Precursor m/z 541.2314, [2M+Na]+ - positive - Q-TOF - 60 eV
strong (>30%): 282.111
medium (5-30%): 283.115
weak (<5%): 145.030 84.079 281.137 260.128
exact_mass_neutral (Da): 259.1208
Any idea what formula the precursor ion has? C30H34N2NaO6+
Interpreted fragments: 282.111 C15H17NNaO3+
Annotation, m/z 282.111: C15H17NNaO3+
Which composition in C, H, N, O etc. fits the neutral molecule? C15H17NO3
Sum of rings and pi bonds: 8
Can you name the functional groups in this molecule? amide; methoxy; benzene ring; piperidine; furan
Compound: 1-(1-benzofuran-2-carbonyl)-3-methoxypiperidine
Predicted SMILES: COC1CCCN(C(=O)c2cc3ccccc3o2)C1
